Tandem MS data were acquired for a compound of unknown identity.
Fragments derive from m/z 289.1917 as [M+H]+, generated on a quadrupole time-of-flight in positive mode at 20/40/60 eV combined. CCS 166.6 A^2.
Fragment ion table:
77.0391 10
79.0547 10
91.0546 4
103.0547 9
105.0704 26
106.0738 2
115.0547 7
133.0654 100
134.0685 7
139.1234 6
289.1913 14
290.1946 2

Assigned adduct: [M+H]+. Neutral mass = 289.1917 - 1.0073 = 288.1844 Da.
Tolerance 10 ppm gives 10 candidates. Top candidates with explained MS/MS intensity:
C10H24N8S -0.1 ppm, 31%
C17H24N2O2 +2.2 ppm, 95%
C10H21FN8O +7.6 ppm, 31%
Formula C17H24N2O2 matches the most product ion signal (+2.2 ppm, 7 rings plus double bonds).
The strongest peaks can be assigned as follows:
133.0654 C9H9O+, loss of C8H16N2O
105.0704 C8H9+, loss of C9H16N2O2
103.0547 C8H7+, loss of C9H18N2O2
79.0547 C6H7+, loss of C11H18N2O2
77.0391 C6H5+, loss of C11H20N2O2; phenyl
Structural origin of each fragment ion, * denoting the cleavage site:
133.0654 *C(=O)c1ccccc1CC
105.0704 *c1ccccc1CC
103.0547 *c1ccccc1CC
79.0547 *c1ccccc1*
Structure: CCc1ccccc1C(=O)N1CCCC(CC(N)=O)CC1 (C17H24N2O2).
